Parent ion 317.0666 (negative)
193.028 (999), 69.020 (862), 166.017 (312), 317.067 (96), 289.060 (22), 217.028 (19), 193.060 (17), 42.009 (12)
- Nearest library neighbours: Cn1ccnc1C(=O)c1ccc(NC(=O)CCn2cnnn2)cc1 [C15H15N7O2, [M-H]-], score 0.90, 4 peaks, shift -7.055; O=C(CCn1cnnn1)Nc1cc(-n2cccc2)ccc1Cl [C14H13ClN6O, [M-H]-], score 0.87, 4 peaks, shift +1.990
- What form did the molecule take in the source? [M-H]-
- what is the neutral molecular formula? C12H11ClN8O
- Deduced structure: O=C(CCn1cnnn1)Nc1cc(Cl)ccc1-n1cncn1
- Which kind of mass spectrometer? Orbitrap ID-X
- Energy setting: NCE 30
